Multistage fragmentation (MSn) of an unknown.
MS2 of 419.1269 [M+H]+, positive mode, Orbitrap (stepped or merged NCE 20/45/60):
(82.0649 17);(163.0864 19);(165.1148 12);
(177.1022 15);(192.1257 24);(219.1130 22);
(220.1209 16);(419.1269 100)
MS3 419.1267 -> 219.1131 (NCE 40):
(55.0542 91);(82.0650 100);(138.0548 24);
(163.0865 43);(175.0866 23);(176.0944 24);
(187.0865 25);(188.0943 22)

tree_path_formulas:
C20H23N2O6S+ -(C8H8O4S)-> C12H15N2O2+
formula: C20H22N2O6S
smiles: COc1cc(NS(=O)(=O)c2ccc3c(c2)OCCO3)ccc1N1CCCCC1=O
